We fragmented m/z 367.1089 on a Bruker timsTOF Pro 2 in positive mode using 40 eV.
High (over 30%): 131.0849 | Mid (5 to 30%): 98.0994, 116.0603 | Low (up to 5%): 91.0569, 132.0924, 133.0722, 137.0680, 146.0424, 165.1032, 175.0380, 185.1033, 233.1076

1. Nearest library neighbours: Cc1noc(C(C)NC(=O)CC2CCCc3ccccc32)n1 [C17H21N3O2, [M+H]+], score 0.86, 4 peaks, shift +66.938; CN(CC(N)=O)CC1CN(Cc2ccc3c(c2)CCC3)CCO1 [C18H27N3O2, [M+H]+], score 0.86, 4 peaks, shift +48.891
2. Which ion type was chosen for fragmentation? [M+Na]+
3. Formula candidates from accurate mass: C18H20N2O3S (+0.6 ppm), C13H20F4N2O2S (+4.4 ppm), C10H19ClF2N6O3 (+6.3 ppm); 79 CHNOPSFCl formulas within 10 ppm
4. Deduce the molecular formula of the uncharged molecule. C18H20N2O3S
5. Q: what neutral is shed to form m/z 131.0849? C8H9N2NaO3S
6. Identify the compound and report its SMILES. CC(=O)Nc1ccc(S(=O)(=O)NC2CCc3cc(C)ccc32)cc1
